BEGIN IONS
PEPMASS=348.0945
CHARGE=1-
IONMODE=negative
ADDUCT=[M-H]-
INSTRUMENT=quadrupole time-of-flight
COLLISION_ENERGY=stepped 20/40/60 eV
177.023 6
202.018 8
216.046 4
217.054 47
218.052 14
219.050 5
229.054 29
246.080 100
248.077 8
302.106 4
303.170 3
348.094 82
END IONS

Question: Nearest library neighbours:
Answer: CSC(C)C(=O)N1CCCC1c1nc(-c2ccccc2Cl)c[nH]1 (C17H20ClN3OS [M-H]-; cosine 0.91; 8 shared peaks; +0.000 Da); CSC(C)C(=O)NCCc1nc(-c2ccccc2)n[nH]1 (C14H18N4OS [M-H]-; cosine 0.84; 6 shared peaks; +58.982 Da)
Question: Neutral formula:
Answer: C17H20ClN3OS
Question: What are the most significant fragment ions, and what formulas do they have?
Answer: 246.080 C13H13ClN3-, 229.054 C13H10ClN2-, 217.054 C12H10ClN2-, 202.018 C10H5ClN3-, 177.023 C9H6ClN2-
Question: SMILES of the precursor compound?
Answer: CSC(C)C(=O)N1CCCC1c1nc(-c2ccc(Cl)cc2)c[nH]1
